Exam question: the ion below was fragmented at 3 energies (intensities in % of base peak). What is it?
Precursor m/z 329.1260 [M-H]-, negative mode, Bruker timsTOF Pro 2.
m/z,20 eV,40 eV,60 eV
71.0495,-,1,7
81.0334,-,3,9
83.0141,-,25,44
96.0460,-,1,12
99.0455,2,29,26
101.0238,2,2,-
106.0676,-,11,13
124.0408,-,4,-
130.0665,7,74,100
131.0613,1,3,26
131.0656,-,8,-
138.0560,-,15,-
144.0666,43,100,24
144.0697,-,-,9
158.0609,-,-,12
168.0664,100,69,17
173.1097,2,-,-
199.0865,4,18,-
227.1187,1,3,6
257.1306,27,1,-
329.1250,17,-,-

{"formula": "C16H18N4O4", "smiles": "Cc1cccc(-n2cc(C(=O)N3CCOCC3CC(=O)O)nn2)c1"}
